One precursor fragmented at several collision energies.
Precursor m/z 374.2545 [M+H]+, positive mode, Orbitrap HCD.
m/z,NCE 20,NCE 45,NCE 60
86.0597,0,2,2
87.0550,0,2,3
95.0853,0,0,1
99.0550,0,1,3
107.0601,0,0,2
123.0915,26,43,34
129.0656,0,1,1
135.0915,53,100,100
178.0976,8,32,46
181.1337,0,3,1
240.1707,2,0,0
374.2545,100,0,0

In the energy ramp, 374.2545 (C20H32N5O2+) starts as the base peak and 135.0915 (C8H11N2+) ends as it.
{"fragments": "178.0976 C9H12N3O+, 135.0915 C8H11N2+, 123.0915 C7H11N2+", "formula": "C20H31N5O2", "smiles": "CC(=O)N1CCN(C(=O)NCc2cnc3n2CCCC3)CC12CCCCC2"}
